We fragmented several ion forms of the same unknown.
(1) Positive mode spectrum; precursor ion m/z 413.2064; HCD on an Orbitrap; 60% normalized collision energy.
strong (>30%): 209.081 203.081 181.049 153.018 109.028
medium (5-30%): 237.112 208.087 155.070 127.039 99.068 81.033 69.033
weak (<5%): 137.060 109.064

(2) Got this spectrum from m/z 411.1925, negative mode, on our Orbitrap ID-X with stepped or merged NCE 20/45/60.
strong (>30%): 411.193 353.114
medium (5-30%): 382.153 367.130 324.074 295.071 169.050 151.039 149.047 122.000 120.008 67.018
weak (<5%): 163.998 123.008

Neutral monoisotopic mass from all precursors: 412.1991 from 413.2064 as [M+H]+, 412.1998 from 411.1925 as [M-H]-.
Q: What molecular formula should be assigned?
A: C23H28N2O5
Q: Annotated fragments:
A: from the [M-H]- precursor, 382.153 C21H22N2O5-; 367.130 C20H19N2O5-; 353.114 C19H17N2O5-; 67.018 C4H3O-
Q: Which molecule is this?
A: 3,4,5-triethoxy-N-[3-(2-oxopyrrolidin-1-yl)phenyl]benzamide
Q: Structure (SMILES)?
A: c1c(C(=O)Nc2cccc(N3CCCC3=O)c2)cc(OCC)c(OCC)c1OCC
